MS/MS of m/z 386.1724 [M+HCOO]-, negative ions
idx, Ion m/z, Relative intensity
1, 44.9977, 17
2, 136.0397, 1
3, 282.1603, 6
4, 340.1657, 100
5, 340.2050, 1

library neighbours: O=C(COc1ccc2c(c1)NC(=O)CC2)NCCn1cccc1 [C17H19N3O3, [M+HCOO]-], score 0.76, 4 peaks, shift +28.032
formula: C19H23N3O3
smiles: Cc1cccc(OCC(=O)NCCCNC(=O)c2ccc(C)nc2)c1
name: 6-Methyl-N-[3-(2-m-tolyloxy-acetylamino)-propyl]-nicotinamide
instrument: Orbitrap ID-X
collision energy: NCE 15%
